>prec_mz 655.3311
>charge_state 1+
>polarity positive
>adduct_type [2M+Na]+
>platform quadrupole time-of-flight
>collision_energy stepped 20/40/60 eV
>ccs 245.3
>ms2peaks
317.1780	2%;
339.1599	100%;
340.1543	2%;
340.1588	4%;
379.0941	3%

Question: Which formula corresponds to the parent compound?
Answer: C17H21FN4O
